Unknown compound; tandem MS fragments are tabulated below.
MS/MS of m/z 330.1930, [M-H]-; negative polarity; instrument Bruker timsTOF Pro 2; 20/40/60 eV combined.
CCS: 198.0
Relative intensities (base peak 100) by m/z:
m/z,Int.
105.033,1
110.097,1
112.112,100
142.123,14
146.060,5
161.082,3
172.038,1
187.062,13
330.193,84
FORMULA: C17H25N5O2
SMILES: Cc1nn(C)c2ncc(NC(=O)N3CCCOC(C(C)C)C3)cc12
